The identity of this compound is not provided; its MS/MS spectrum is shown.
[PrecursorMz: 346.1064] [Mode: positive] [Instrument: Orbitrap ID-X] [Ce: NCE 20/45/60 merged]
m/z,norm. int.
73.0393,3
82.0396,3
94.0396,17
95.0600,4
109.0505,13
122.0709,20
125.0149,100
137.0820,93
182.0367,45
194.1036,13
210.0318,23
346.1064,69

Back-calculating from [M+H]+, 346.1064 - 1.0073 yields a neutral mass of 345.0991 Da.
Accurate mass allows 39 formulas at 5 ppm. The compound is C16H16ClN5O2 (-0.4 ppm, 11 rings plus double bonds).
Identify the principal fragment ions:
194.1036 C8H12N5O+, loss of C8H5ClO
182.0367 C9H9ClNO+, loss of C7H8N4O
137.0820 C6H9N4+, loss of C10H8ClNO2
125.0149 C7H6Cl+, loss of C9H11N5O2; chlorobenzyl
94.0396 C4H4N3+, loss of C12H13ClN2O2
Hence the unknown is CCn1cc(-c2noc(CNC(=O)Cc3ccccc3Cl)n2)cn1, corresponding to C16H16ClN5O2.
